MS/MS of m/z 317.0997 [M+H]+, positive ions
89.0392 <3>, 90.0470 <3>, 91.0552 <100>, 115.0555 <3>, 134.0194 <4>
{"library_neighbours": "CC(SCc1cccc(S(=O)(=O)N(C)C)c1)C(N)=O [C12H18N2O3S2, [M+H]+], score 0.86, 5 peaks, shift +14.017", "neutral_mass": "316.0915", "formula": "C13H20N2O3S2", "precursor_ion": "C13H21N2O3S2+", "fragments": "91.0552 C7H7+, 89.0392 C7H5+", "diagnostic_ions": "91.0552 = benzyl/tropylium", "smiles": "CNC(=O)C(C)SCc1cccc(S(=O)(=O)N(C)C)c1", "instrument": "Bruker timsTOF Pro 2", "collision_energy": "60 eV", "ccs": "162.9"}
